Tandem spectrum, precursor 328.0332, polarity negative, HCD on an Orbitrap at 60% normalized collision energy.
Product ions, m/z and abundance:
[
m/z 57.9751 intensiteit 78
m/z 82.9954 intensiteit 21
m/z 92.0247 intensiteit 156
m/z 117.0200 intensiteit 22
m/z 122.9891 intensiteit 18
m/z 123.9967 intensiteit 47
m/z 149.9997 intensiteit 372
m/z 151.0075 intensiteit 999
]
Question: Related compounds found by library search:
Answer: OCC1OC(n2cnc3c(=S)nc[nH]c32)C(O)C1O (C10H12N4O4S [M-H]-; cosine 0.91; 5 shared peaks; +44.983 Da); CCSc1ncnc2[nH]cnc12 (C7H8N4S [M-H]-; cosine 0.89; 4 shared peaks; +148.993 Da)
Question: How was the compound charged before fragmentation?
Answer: [M-H]-
Question: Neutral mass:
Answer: 329.0405
Question: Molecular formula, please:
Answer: C14H11N5OS2
Question: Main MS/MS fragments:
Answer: 151.0075 C5H3N4S-; 149.9997 C5H2N4S-
Question: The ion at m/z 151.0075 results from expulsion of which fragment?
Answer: C9H7NOS
Question: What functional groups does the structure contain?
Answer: thioether, thiophene, imidazole, pyrimidine
Question: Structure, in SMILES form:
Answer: Cc1oc(-c2cccs2)nc1CSc1ncnc2nc[nH]c12
